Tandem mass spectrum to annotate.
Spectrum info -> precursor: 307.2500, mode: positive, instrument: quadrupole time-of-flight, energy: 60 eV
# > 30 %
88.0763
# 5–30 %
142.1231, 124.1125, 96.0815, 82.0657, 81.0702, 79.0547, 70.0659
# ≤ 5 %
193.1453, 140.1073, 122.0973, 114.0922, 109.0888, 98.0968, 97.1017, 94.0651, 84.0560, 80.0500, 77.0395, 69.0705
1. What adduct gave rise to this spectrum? [M+H]+
2. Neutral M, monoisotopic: 306.2420
3. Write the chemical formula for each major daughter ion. 142.1231 C8H16NO+, 124.1125 C8H14N+, 96.0815 C6H10N+, 88.0763 C4H10NO+, 82.0657 C5H8N+, 81.0702 C6H9+, 79.0547 C6H7+, 70.0659 C4H8N+
4. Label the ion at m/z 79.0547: C6H7+
5. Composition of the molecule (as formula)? C17H30N4O
6. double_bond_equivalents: 5
7. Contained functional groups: tertiary amine, piperidine
8. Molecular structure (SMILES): C(C1CCCN(CCOC2CCCCC2C)C1)n1cncn1
